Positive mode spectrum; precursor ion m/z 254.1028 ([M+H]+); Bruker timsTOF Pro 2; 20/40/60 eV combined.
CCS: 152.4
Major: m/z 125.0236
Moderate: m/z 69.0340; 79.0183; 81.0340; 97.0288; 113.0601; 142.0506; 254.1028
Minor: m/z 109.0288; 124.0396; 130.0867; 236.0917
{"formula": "C12H15NO5", "smiles": "O=C(CC1CCOC1)NCc1ccc(C(=O)O)o1"}
